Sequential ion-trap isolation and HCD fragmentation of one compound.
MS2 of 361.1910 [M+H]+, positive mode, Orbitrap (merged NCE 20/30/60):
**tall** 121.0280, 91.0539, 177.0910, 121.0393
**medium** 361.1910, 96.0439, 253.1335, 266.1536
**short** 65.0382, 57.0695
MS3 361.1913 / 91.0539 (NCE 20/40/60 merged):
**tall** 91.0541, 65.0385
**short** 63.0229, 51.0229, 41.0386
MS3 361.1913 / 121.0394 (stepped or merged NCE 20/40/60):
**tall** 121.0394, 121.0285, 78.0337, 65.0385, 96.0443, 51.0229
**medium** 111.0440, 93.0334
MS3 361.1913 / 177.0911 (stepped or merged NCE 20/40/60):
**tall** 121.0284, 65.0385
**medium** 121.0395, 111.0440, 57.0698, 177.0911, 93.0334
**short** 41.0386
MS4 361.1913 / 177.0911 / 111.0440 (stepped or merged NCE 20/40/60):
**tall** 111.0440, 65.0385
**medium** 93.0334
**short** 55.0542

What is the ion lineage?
C23H25N2O2+, minus C16H18N2O2 gives C7H7+
C23H25N2O2+, minus C17H20O gives C6H5N2O+
C23H25N2O2+, minus C12H12N2 gives C11H13O2+
{"formula": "C23H24N2O2", "name": "N-benzyl-4-(2-methylpropoxy)-N-(pyridin-2-yl)benzamide", "smiles": "CC(C)COc1ccc(C(=O)N(Cc2ccccc2)c2ccccn2)cc1"}
